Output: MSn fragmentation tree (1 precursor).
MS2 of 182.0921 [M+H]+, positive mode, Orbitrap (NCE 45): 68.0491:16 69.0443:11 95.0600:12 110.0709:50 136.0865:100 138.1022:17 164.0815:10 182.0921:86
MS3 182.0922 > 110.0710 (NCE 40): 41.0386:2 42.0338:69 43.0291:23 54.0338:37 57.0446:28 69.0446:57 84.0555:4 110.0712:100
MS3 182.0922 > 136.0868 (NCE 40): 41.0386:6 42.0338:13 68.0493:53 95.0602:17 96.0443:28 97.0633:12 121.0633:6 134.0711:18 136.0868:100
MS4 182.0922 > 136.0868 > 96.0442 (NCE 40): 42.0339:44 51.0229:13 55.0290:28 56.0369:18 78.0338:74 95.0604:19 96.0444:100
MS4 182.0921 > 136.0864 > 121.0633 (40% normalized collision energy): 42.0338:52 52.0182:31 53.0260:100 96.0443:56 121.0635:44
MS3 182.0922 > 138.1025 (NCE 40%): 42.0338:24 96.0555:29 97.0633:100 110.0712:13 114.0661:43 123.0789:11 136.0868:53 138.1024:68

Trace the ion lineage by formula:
C8H12N3O2+ -(C3H4O2)-> C5H8N3+
C8H12N3O2+ -(CH2O2)-> C7H10N3+ -(CH3)-> C6H7N3+
C8H12N3O2+ -(CO2)-> C7H12N3+
Q: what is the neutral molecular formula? C8H11N3O2
Predicted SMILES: C(=O)(O)C1CCc2nc(C)nn2C1
